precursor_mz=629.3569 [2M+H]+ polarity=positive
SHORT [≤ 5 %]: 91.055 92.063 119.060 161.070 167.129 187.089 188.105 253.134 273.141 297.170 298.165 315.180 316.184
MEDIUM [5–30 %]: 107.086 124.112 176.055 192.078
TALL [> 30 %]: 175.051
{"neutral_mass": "314.1743", "formula": "C17H22N4O2", "fragments": "192.078 C9H10N3O2+; 175.051 C9H7N2O2+; 124.112 C8H14N+; 107.086 C8H11+; 91.055 C7H7+", "name": "N-{1-aminospiro[2.5]octan-6-yl}-3-(1-methyl-1H-pyrazol-4-yl)furan-2-carboxamide", "smiles": "Cn1cc(-c2ccoc2C(=O)NC2CCC3(CC2)CC3N)cn1", "instrument": "Bruker timsTOF Pro 2", "collision_energy": "60 eV", "ccs": "269.1"}
